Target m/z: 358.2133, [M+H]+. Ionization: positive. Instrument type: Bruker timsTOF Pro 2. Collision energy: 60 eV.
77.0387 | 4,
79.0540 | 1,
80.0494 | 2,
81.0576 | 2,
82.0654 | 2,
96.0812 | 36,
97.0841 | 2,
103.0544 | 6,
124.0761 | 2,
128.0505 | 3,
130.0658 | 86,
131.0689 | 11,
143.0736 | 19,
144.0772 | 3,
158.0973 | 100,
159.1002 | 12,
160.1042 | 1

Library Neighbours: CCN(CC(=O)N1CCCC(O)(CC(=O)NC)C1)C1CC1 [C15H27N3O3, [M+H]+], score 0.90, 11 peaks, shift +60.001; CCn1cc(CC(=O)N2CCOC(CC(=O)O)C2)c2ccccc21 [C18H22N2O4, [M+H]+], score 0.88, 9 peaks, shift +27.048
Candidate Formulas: C20H27N3O3 (+2.2 ppm), C20H27F4N (-5.4 ppm), C15H27F4N3O2 (+5.8 ppm); 41 CHNOPSFCl formulas within 10 ppm
Formula: C20H27N3O3
Precursor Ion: C20H28N3O3+
Fragments: 158.0973 C11H12N+, 143.0736 C10H9N+, 130.0658 C9H8N+, 96.0812 C6H10N+, 77.0387 C6H5+
Smiles: CCn1cc(CC(=O)N2CCCC(O)(CC(=O)NC)C2)c2ccccc21
